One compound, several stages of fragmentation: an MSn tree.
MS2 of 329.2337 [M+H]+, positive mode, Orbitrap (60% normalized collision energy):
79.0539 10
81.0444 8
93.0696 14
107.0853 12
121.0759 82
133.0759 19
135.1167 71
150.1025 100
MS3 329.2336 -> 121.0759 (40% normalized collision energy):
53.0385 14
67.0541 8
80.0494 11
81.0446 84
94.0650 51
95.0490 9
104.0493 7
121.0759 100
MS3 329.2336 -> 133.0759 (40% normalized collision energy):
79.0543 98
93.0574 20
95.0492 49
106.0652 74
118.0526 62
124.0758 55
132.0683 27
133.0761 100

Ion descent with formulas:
C19H29N4O+ -(C12H20N2O)-> C7H9N2+
C19H29N4O+ -(C11H20N2O)-> C8H9N2+
{"formula": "C19H28N4O", "smiles": "O=C(CN1CCCC1c1ccn[nH]1)NC1C2CC3CC(C2)CC1C3", "name": "N-(adamantan-2-yl)-2-[2-(1H-pyrazol-5-yl)pyrrolidin-1-yl]acetamide"}
